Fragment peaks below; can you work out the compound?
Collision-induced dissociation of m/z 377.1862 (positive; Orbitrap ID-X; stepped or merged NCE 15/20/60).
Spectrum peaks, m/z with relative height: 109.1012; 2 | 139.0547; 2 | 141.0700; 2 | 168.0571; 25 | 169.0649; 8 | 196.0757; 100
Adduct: [M+H]+
Neutral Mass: 376.1787
Fragments: 196.0757 C13H10NO+, 169.0649 C12H9O+, 168.0571 C12H8O+
Formula: C23H24N2O3
Rdbe: 13
Smiles: CC12CCC(C(=O)N(CNc3ccc4c(c3)oc3ccccc34)C1=O)C2(C)C
